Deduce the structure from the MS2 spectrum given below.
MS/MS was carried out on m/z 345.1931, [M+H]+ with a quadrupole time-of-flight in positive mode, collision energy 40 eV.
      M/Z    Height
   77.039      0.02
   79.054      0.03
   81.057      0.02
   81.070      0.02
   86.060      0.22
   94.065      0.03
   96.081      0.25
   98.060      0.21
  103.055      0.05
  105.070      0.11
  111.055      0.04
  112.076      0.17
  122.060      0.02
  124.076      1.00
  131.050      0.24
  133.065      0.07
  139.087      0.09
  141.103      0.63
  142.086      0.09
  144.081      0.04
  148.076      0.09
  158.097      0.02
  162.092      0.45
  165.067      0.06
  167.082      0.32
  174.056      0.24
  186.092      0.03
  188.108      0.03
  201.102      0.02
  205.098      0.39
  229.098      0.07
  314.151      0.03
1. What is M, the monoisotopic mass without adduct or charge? 344.1848
2. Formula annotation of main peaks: 162.092 C10H12NO+; 141.103 C7H13N2O+; 124.076 C7H10NO+
3. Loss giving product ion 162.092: C8H13N3O2
4. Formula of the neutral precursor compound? C18H24N4O3
5. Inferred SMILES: CNC(=O)c1cccc(CCNC(=O)N2CC(N3CCCC3=O)C2)c1
6. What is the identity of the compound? N-{2-[3-(methylcarbamoyl)phenyl]ethyl}-3-(2-oxopyrrolidin-1-yl)azetidine-1-carboxamide
